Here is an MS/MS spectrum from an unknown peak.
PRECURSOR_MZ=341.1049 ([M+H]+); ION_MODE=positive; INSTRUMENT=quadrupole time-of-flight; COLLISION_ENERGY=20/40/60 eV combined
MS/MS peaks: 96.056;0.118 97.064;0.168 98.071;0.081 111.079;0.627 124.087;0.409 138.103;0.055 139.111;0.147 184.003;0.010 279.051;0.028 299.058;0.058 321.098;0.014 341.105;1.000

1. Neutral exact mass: 340.0970
2. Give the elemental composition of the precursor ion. C15H16F3N4S+
3. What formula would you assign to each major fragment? 139.111 C7H13N3+; 124.087 C6H10N3+; 111.079 C5H9N3+; 97.064 C4H7N3+; 96.056 C4H6N3+
4. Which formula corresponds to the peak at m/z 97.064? C4H7N3+
5. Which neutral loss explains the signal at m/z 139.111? C8H3F3NS
6. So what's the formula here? C15H15F3N4S
7. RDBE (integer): 9
8. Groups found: nitrile; thioether; benzene ring; trifluoromethyl
9. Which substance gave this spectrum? 4-{[(5-methyl-4-propyl-4H-1,2,4-triazol-3-yl)methyl]sulfanyl}-2-(trifluoromethyl)benzonitrile
10. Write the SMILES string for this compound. CCCn1c(C)nnc1CSc1ccc(C#N)c(C(F)(F)F)c1
